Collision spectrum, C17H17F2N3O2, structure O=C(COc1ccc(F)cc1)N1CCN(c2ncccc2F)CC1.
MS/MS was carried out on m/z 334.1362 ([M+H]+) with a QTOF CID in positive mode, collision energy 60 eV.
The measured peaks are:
#m/z	intensité
74.0160	57
75.0235	113
76.0191	60
77.0393	84
85.0530	120
95.0297	624
96.0250	390
97.0454	156
98.0407	59
112.0565	86
113.0516	283
119.0606	66
123.0359	78
125.0402	88
125.0515	381
137.0514	999
139.0670	456
165.0830	66
CCS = 167.1
